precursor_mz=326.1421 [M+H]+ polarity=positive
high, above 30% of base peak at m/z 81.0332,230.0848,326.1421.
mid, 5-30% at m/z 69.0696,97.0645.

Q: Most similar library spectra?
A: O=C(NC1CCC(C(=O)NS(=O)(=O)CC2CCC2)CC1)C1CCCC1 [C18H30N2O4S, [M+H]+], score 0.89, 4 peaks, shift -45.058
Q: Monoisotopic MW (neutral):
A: 325.1348
Q: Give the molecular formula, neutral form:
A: C16H23NO4S
Q: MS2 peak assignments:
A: 230.0848 C10H16NO3S+; 81.0332 C5H5O+; 69.0696 C5H9+
Q: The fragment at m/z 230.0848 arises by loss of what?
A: C6H8O
Q: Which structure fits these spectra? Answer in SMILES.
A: O=C(C1CCCC1)N1CCC(S(=O)(=O)Cc2ccco2)CC1
Q: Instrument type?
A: Orbitrap ID-X
Q: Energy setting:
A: 20% (normalized)
